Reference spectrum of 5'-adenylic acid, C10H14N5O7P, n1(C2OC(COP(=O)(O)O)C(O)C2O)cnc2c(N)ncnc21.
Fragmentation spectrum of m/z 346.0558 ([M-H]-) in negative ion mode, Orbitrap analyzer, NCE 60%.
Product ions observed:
strong (>30%): 78.959
medium (5-30%): 134.047 96.969
weak (<5%): 107.036
